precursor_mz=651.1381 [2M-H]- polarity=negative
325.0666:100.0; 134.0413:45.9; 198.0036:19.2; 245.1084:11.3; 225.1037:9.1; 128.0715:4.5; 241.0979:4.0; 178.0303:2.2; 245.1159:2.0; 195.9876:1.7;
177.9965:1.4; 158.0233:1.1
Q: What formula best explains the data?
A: C14H15FN2O4S
Q: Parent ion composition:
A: C28H29F2N4O8S2-
Q: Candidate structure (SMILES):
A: CC1CCC(C(=O)O)N1S(=O)(=O)Cc1cc(C#N)ccc1F
Q: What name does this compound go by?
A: rac-(2R,5R)-1-[(5-cyano-2-fluorophenyl)methanesulfonyl]-5-methylpyrrolidine-2-carboxylic acid
Q: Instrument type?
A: Bruker timsTOF Pro 2
Q: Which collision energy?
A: 40 eV
Q: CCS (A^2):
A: 235.6
